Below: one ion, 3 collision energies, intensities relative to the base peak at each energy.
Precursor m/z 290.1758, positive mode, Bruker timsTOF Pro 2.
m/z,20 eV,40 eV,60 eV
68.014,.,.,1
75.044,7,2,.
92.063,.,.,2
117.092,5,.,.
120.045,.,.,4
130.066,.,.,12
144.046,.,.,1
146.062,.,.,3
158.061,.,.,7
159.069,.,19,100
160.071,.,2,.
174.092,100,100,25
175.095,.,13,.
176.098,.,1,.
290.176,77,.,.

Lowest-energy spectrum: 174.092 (C11H12NO+) on top. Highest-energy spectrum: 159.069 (C10H9NO+) on top.
Precursor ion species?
[M+H]+
Formula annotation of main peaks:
174.092 C11H12NO+; 159.069 C10H9NO+; 130.066 C9H8N+
Formula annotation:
C17H23NO3
Tentative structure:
CCc1cc(OCC(O)COC(C)C)c2ccccc2n1
